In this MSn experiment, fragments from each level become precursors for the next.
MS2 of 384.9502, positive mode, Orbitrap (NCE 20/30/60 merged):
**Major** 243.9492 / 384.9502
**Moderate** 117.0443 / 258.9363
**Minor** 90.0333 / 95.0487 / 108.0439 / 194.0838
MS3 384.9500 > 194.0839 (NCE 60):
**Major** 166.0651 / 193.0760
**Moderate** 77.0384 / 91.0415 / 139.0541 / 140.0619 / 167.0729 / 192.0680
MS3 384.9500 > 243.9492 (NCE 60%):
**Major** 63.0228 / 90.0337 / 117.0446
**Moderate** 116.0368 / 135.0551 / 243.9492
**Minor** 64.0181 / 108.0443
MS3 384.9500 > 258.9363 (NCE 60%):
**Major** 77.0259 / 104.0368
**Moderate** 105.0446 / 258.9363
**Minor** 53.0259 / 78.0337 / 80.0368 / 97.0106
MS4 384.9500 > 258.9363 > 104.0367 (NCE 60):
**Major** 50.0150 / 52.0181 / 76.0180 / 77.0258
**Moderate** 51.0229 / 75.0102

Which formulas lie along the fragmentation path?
C13H10IN2O2S+ -(C6H5O2S)-> C7H5IN2+
1. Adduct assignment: [M+H]+
2. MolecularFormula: C13H9IN2O2S
3. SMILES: O=S(=O)(c1ccccc1)n1c(I)cc2cccnc21
